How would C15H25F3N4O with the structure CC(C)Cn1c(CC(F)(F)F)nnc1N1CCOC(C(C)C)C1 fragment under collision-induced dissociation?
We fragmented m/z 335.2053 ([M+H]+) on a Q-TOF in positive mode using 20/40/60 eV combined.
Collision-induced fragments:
STRONG:
335.2066 [C15H26F3N4O+]
MEDIUM:
223.0807 [C7H10F3N4O+],193.0700 [C6H8F3N4+],279.1433 [C11H18F3N4O+],173.0640,179.0544 [C5H6F3N4+],159.0484,211.0806
WEAK:
130.0218
CCS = 176.0
